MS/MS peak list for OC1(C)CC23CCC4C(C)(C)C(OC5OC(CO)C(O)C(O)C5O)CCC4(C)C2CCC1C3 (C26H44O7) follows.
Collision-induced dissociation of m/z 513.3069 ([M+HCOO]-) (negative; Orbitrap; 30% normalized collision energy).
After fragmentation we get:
44.9978 <100>, 161.0453 <11>, 467.2997 <5>, 101.0241 <5>, 71.0135 <3>,
113.0238 <3>, 513.3069 <2>
